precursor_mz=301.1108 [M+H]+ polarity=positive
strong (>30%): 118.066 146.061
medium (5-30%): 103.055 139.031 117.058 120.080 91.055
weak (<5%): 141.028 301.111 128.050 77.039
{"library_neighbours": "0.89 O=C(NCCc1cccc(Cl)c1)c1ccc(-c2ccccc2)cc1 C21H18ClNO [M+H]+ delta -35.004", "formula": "C17H17ClN2O", "fragments": "146.061 C9H8NO+; 139.031 C8H8Cl+; 120.080 C8H10N+; 118.066 C8H8N+; 117.058 C8H7N+; 103.055 C8H7+; 91.055 C7H7+", "diagnostic_ions": "91.055 = benzyl/tropylium; 77.039 = phenyl", "smiles": "O=C(NCCc1cccc(Cl)c1)C1CC1c1cccnc1", "instrument": "Bruker timsTOF Pro 2", "collision_energy": "40 eV", "ccs": "167.6"}
